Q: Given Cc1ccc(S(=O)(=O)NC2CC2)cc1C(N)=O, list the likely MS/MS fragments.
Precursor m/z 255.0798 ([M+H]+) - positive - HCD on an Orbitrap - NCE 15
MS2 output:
56.049 / 37 <C3H6N+>, 79.021 / 27, 134.060 / 28 <C8H8NO+>, 150.055 / 18, 152.070 / 57, 182.027 / 7 <C8H8NO2S+>, 198.022 / 100 <C8H8NO3S+>, 216.035 / 17, 225.046 / 6 <C10H11NO3S+>, 255.080 / 40 <C11H15N2O3S+>
